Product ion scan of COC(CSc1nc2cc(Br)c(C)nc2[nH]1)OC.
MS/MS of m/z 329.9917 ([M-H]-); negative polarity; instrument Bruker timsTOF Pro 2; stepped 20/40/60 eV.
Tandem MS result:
m_z: 78.9199 | relInt: 40 | assignment: Br- / m_z: 175.0211 | relInt: 7 / m_z: 240.9321 | relInt: 16 / m_z: 241.9398 | relInt: 30 | assignment: C7H5BrN3S- / m_z: 242.9371 | relInt: 6 / m_z: 253.9388 | relInt: 12 | assignment: C8H5BrN3S- / m_z: 254.9469 | relInt: 23 / m_z: 255.9433 | relInt: 4
m_z: 265.9395 | relInt: 49 | assignment: C9H5BrN3S- / m_z: 282.9423 | relInt: 10 / m_z: 297.9657 | relInt: 100 | assignment: C10H9BrN3OS- / m_z: 329.9916 | relInt: 54 | assignment: C11H13BrN3O2S-
CCS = 166.8
